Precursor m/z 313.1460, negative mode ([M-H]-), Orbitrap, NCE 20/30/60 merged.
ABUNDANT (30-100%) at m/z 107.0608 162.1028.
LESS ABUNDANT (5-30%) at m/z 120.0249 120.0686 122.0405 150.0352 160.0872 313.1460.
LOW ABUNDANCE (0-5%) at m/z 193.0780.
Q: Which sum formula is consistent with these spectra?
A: C17H19FN4O
Q: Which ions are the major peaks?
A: 162.1028 C9H12N3-, 120.0686 C7H8N2-, 107.0608 C6H7N2-
Q: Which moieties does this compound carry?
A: urea; benzene ring; pyrazole; aryl fluoride
Q: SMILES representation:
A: C(NC(=O)N1CCn2nc(C3CC3)cc2C1)c1ccc(F)cc1
